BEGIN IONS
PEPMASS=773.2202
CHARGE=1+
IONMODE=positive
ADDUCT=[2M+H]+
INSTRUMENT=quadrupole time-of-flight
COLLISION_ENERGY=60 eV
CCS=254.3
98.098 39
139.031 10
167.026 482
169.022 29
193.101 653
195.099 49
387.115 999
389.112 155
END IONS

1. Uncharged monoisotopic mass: 386.1067
2. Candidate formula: C17H23ClN2O4S
3. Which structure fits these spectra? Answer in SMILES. CS(=O)(=O)NCC1CCN(C(=O)C2CCOc3ccc(Cl)cc32)CC1
